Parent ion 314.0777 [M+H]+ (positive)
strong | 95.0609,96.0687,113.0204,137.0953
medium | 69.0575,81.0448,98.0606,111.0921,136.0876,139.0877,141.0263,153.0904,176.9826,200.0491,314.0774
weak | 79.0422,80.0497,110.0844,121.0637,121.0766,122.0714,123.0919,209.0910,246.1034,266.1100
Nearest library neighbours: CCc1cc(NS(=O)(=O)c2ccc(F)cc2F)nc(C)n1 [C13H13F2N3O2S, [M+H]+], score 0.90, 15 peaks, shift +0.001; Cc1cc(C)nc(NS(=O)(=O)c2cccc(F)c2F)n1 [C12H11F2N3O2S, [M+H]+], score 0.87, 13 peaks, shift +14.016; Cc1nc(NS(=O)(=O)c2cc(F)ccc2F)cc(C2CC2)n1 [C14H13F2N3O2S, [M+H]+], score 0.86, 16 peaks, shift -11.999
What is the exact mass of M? 313.0697
Candidate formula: C13H13F2N3O2S
Formula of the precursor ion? C13H14F2N3O2S+
Fragment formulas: 200.0491 C7H10N3O2S+, 176.9826 C6H3F2O2S+, 122.0714 C6H8N3+, 113.0204 C6H3F2+, 95.0609 C5H7N2+
Elucidated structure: CCc1cc(NS(=O)(=O)c2ccc(F)c(F)c2)nc(C)n1
MS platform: Bruker timsTOF Pro 2
Which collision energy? 40 eV
Collision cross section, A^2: 170.8
